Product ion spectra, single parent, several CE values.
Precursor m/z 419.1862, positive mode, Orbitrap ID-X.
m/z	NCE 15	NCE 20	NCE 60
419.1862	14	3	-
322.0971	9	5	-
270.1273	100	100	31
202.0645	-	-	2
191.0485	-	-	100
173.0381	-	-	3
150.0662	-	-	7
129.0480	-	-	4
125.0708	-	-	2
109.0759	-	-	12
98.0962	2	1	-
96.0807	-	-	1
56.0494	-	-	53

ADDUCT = [M+H]+
FRAGMENTS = 270.1273 C12H20N3O2S+; 109.0759 C6H9N2+; 56.0494 C3H6N+
FORMULA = C19H26N6O3S
SMILES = C1CN(S(=O)(=O)c2cn(CC)c(C)n2)CCC1COc1ccc2nc(C)cn2n1
